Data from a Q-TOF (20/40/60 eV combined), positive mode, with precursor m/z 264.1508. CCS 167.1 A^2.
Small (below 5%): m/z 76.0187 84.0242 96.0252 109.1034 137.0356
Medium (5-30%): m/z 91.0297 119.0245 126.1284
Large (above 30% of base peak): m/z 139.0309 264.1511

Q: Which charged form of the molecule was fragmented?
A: [M+H]+
Q: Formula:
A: C14H18FN3O
Q: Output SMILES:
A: O=C(Nc1ccc(F)nc1)N1CC2(CCCCC2)C1
